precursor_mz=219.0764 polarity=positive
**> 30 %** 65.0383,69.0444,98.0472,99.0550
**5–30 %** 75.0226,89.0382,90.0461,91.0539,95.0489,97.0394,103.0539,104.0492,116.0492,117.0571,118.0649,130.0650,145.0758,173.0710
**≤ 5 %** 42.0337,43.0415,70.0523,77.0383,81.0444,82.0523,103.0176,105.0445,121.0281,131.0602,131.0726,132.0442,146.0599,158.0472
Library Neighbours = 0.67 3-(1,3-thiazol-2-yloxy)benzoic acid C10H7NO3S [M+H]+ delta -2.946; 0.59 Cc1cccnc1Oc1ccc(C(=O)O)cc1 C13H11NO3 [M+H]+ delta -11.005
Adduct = [M+H]+
Formula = C11H10N2O3
Precursor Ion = C11H11N2O3+
Fragments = 173.0710 C10H9N2O+, 145.0758 C9H9N2+, 99.0550 C4H7N2O+, 98.0472 C4H6N2O+, 97.0394 C4H5N2O+, 75.0226 C6H3+, 69.0444 C3H5N2+, 65.0383 C5H5+
Rdbe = 8
Smiles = Cn1ccnc1Oc1cccc(C(=O)O)c1
Instrument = Orbitrap ID-X
Collision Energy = NCE 60
